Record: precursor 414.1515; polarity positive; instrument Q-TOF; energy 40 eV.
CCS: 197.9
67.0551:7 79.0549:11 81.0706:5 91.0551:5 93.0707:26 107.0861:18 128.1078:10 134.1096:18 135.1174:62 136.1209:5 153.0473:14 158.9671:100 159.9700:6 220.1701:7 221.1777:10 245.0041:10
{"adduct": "[M+H]+", "candidate_formulas": "C17H22F2N5O3P (+3.4 ppm), C20H28ClNO4S (+3.5 ppm), C10H26ClF2N7O4S (+4.5 ppm); 151 CHNOPSFCl formulas within 10 ppm", "formula": "C20H28ClNO4S", "rdbe": "7", "groups": "amide; sulfone; benzene ring; aryl chloride", "smiles": "CC(C)(C(=O)NCC1CCC2(CCCCC2)O1)S(=O)(=O)c1ccc(Cl)cc1"}
